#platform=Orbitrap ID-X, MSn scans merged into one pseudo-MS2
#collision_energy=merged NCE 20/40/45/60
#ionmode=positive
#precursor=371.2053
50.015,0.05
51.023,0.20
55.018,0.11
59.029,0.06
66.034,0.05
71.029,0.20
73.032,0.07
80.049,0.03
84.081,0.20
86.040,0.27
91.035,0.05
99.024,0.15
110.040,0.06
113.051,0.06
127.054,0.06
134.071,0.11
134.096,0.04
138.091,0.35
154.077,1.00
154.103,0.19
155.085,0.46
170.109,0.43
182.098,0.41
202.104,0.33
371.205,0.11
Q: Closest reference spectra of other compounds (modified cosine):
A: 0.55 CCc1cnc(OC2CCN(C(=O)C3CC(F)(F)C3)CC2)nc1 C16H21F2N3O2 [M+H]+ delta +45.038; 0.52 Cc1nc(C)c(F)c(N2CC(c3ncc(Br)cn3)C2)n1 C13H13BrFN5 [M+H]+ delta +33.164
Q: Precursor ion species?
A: [M+H]+
Q: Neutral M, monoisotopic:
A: 370.1980
Q: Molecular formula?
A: C18H25F3N4O
Q: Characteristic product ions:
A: 84.081 = tetrahydropyridinium (piperidine type)
Q: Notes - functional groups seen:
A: amide, piperidine, pyrimidine, aryl fluoride
Q: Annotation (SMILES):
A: CC(C)c1ncnc(N(C)C2CCCN(C(=O)C3CC(F)(F)C3)C2)c1F
